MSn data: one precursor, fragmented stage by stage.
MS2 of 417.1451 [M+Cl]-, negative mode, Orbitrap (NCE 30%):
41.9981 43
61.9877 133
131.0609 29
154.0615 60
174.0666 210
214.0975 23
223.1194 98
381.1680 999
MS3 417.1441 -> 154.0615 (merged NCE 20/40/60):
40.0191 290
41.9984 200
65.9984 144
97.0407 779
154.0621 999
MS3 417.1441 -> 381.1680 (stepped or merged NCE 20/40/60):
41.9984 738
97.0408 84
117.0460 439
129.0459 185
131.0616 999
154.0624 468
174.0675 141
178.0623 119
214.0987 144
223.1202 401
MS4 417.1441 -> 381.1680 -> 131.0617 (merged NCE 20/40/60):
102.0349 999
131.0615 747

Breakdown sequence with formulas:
C19H22ClN6O3- -(C13H14ClN3O)-> C6H8N3O2-
C19H22ClN6O3- -(ClH)-> C19H21N6O3- -(C11H14N4O3)-> C8H7N2-
{"formula": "C19H22N6O3", "smiles": "Cn1c(N2CCC(NC(=O)Cn3cnc4ccccc43)C2)cc(=O)n(C)c1=O"}
